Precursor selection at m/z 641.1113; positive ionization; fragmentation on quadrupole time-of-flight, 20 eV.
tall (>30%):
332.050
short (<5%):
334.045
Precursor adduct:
[2M+Na]+
Neutral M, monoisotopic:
309.0606
What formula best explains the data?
C13H15N3O2S2
Total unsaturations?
8
